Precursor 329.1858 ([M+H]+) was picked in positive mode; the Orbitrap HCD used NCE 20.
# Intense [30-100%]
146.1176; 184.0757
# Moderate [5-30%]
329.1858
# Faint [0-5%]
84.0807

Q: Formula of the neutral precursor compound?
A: C19H24N2O3
Q: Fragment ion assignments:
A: 184.0757 C12H10NO+; 146.1176 C7H16NO2+; 84.0807 C5H10N+
Q: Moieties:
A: amide; alcohol; benzene ring; piperidine
Q: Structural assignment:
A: O=C(c1c[nH]cc1Cc1ccccc1)N1CCC(OCCO)CC1
